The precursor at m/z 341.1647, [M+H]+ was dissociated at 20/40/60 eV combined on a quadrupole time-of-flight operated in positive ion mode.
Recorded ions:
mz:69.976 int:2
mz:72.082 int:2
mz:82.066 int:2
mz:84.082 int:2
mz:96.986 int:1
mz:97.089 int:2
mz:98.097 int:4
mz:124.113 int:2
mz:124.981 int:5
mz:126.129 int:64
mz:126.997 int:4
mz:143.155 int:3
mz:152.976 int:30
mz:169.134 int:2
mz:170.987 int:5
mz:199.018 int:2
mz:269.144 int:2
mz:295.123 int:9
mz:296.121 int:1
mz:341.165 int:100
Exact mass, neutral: 340.1569
Formula: C15H24N4O3S
Label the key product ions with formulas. 295.123 C13H19N4O2S+, 170.987 C5H3N2O3S+, 152.976 C5HN2O2S+, 143.155 C8H19N2+, 126.997 C4H3N2OS+, 126.129 C8H16N+, 124.981 C4HN2OS+, 98.097 C6H12N+
RDBE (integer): 6
Which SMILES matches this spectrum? CCOC(=O)Nc1scnc1C(=O)NCC1CCN(CC)CC1
Identified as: ethyl N-(4-{[(1-ethylpiperidin-4-yl)methyl]carbamoyl}-1,3-thiazol-5-yl)carbamate
